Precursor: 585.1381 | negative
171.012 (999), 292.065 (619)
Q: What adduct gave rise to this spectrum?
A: [2M-H]-
Q: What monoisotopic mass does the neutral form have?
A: 293.0722
Q: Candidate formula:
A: C14H15NO4S
Q: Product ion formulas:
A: 292.065 C14H14NO4S-; 171.012 C7H7O3S-
Q: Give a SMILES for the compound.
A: COc1ccc(S(=O)(=O)Nc2ccc(C)cc2O)cc1
Q: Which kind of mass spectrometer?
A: Bruker timsTOF Pro 2
Q: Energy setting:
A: 40 eV
Q: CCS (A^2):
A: 213.9
